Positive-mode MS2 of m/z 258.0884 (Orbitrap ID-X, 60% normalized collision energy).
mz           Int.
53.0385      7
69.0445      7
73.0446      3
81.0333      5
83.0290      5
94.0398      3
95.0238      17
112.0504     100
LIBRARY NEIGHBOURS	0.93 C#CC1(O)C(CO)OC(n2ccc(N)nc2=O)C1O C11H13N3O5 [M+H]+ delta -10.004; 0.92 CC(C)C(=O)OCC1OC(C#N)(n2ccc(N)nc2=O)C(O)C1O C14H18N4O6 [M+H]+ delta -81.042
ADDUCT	[M+H]+
FORMULA	C10H12FN3O4
FRAGMENTS	112.0504 C4H6N3O+; 95.0238 C4H3N2O+; 69.0445 C3H5N2+
SMILES	Nc1ccn(C2C(F)=C(CO)C(O)C2O)c(=O)n1
